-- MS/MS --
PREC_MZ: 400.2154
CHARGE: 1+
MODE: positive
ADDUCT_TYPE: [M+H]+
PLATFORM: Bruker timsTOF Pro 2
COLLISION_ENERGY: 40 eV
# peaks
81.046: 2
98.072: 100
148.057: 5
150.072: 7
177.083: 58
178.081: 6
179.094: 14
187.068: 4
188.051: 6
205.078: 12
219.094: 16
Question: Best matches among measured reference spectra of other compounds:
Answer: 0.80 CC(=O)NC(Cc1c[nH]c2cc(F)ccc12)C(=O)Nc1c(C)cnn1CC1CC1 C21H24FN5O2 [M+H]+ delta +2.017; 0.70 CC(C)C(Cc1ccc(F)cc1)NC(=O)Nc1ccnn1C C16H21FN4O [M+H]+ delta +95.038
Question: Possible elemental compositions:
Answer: C13H28ClF2N9O (+2.0 ppm), C21H26FN5O2 (+2.7 ppm), C17H31F2NO7 (+3.2 ppm); 61 CHNOPSFCl formulas within 10 ppm
Question: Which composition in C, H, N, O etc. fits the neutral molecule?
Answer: C21H26FN5O2
Question: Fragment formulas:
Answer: 219.094 C12H12FN2O+; 205.078 C11H10FN2O+; 188.051 C11H7FNO+; 187.068 C11H8FN2+; 177.083 C10H10FN2+; 150.072 C9H9FN+; 148.057 C9H7FN+; 98.072 C4H8N3+
Question: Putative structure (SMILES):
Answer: CC(=O)NC(Cc1c[nH]c2cc(F)ccc12)C(=O)Nc1cc(C)nn1C(C)(C)C
